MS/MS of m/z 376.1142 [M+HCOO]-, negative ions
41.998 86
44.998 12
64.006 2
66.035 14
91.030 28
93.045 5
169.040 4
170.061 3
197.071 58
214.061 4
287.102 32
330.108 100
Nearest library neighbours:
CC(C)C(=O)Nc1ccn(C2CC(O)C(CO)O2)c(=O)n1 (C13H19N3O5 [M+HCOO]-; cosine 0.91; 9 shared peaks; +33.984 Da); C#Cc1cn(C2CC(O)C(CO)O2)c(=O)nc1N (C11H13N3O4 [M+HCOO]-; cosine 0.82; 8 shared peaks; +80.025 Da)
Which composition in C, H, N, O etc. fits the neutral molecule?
C16H17N3O5
What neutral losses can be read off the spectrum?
CH2O2 (formic acid from the adduct) to 330.108
Characteristic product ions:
41.998 = cyanate
Class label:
Pyrimidine nucleosides / Pyrimidine 2-deoxyribonucleosides
Groups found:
amide; alcohol; benzene ring; pyrimidine
2D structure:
c1cccc(C(=O)Nc2ccn(C3CC(O)C(CO)O3)c(=O)n2)c1
Chemical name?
N4-Benzoyl-2'-deoxycytidine
Instrument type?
Orbitrap ID-X, MSn scans merged into one pseudo-MS2
Which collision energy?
NCE 15/20/40/60 merged
